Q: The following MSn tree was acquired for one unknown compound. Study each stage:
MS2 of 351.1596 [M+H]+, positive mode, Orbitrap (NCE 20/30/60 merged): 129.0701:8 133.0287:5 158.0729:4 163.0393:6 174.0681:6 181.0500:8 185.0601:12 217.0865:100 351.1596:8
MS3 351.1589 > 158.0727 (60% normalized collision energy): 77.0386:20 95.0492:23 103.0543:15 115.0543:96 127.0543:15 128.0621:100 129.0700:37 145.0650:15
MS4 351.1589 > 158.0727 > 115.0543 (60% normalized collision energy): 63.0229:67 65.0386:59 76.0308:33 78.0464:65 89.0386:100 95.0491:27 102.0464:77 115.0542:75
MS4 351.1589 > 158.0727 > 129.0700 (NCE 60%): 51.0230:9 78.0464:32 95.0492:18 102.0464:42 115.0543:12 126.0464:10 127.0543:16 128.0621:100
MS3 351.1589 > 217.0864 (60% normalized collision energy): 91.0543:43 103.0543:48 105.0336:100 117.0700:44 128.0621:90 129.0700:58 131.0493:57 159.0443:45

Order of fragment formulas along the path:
C22H23O4+ -(C11H13O3)-> C11H10O+ -(C2H3O)-> C9H7+
C22H23O4+ -(C11H13O3)-> C11H10O+ -(CHO)-> C10H9+
C22H23O4+ -(C9H10O)-> C13H13O3+
FORMULA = C22H22O4
SMILES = COc1ccc(C=CC(=O)c2ccc(OC)c3c2OC(C)(C)C=C3)cc1
NAME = Millepachine
